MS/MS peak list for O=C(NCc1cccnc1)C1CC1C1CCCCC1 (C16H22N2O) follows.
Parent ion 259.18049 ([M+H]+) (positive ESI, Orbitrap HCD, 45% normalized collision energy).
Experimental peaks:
55.01787	15
55.05425	6
67.05420	29
81.06985	22
91.05424	28
92.04947	49
93.05733	13
105.06989	10
107.06041	10
107.08555	8
109.07607	100
133.10126	10
145.07616	17
161.08214	7
163.08665	10
259.18090	38
